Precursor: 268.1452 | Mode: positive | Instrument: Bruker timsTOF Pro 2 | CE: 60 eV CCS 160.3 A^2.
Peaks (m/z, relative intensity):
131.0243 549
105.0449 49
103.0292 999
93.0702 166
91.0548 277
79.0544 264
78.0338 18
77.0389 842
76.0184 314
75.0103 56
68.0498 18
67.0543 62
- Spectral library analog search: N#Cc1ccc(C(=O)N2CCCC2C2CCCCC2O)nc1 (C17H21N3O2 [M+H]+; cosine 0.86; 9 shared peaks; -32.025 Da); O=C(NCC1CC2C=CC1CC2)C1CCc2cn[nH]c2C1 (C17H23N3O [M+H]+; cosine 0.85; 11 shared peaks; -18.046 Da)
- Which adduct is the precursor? [M+H]+
- Anyone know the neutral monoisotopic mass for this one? 267.1372
- Molecular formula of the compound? C16H17N3O
- Exercise: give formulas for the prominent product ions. 131.0243 C7H3N2O+, 103.0292 C6H3N2+, 93.0702 C7H9+, 91.0548 C7H7+, 79.0544 C6H7+, 77.0389 C6H5+, 76.0184 C5H2N+, 67.0543 C5H7+
- Substructure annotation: amide, nitrile, pyridine, pyrrolidine
- What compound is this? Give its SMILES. N#Cc1ccncc1C(=O)N1CC2C3CCC(C3)C2C1
